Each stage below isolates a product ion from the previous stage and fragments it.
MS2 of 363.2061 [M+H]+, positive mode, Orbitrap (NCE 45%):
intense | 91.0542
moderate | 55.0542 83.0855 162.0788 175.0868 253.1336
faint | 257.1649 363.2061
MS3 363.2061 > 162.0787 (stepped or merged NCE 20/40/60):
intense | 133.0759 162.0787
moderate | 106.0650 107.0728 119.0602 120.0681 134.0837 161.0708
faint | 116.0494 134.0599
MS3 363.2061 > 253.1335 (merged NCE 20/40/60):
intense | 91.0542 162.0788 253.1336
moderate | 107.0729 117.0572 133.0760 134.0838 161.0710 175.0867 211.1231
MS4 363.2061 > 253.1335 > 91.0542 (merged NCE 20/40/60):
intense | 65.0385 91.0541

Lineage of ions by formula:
C23H27N2O2+ -(C14H17O)-> C9H10N2O+
C23H27N2O2+ -(C7H10O)-> C16H17N2O+ -(C9H10N2O)-> C7H7+
{"formula": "C23H26N2O2", "smiles": "O=C(Nc1ccc2c(c1)CCC(=O)N2Cc1ccccc1)C1CCCCC1", "name": "N-(1-benzyl-2-oxo-1,2,3,4-tetrahydroquinolin-6-yl)cyclohexanecarboxamide"}
